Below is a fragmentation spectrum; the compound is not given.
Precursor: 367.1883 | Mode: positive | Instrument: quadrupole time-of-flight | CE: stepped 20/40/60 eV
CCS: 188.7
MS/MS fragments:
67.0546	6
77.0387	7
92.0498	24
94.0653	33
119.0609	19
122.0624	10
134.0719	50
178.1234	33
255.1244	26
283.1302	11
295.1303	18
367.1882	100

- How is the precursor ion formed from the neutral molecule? [M+H]+
- What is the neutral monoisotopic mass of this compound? 366.1804
- What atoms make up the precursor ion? C19H23N6O2+
- Main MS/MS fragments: 134.0719 C7H8N3+, 94.0653 C6H8N+, 92.0498 C6H6N+
- Suggest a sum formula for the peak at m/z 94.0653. C6H8N+
- Neutral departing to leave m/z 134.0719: C12H15N3O2
- Which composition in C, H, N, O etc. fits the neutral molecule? C19H22N6O2
- Double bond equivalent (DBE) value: 12
- Moieties: pyridine
- Structure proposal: Cc1ccnc(-c2noc(C3CCc4nnn(C5CCOCC5)c4C3)n2)c1
- What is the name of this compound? 6-[3-(4-methylpyridin-2-yl)-1,2,4-oxadiazol-5-yl]-1-(oxan-4-yl)-4,5,6,7-tetrahydro-1H-1,2,3-benzotriazole
